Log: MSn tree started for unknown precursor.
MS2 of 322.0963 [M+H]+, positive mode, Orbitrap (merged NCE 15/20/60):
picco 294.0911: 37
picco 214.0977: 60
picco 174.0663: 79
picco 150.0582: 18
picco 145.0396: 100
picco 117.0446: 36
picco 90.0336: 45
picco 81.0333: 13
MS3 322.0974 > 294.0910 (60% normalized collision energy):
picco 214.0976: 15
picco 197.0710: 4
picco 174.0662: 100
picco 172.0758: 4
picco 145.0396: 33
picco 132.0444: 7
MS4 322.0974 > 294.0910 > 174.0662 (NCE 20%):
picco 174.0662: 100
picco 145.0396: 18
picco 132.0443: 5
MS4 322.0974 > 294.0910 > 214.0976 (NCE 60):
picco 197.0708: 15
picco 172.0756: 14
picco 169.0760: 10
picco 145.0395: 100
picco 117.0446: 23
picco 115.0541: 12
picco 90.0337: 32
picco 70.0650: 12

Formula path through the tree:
C13H16N5O3S+ -(N2)-> C13H16N3O3S+
1. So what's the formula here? C13H15N5O3S
2. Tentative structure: CS(=O)(=O)C1CCN(C(=O)c2ccccc2-n2cnnn2)C1
